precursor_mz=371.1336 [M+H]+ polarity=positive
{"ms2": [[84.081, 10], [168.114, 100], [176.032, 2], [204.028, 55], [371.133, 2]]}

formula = C16H17F3N4O3
precursor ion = C16H18F3N4O3+
fragments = 204.028 C8H5F3NO2+; 84.081 C5H10N+
smiles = c1(C)nc(C2CCCCN2C(=O)Cn2cccc(C(F)(F)F)c2=O)no1
instrument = Bruker timsTOF Pro 2
collision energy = 20 eV
ccs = 170.9
